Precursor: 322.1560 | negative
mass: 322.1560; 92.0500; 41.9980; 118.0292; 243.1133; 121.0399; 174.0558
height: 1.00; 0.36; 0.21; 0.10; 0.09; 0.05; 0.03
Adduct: [M-H]-
Neutral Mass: 323.1634
Formula: C19H21N3O2
Fragments: 243.1133 C14H15N2O2-, 121.0399 C6H5N2O-, 118.0292 C7H4NO-, 92.0500 C6H6N-, 41.9980 CNO-
Diagnostic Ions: 41.9980 = cyanate
Rdbe: 11
Smiles: O=C(Nc1cccc(C(=O)NC2CCCCC2)c1)c1cccnc1
Instrument: Orbitrap ID-X
Collision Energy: NCE 20/60 merged
